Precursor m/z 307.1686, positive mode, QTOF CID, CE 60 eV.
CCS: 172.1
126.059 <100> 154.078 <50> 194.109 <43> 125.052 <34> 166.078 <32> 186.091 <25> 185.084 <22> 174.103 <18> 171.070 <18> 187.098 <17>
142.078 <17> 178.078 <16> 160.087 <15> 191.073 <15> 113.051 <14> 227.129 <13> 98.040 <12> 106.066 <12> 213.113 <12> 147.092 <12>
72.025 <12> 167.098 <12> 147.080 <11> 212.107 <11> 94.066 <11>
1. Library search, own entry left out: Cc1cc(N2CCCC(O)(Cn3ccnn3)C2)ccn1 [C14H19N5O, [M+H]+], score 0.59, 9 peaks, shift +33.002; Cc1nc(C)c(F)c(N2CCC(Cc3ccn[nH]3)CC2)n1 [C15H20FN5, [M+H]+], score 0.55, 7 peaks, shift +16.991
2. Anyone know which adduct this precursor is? [M+H]+
3. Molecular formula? C14H19FN6O
4. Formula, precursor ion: C14H20FN6O+
5. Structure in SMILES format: COC1CN(c2nc(C)nc(C)c2F)CC1c1cn(C)nn1
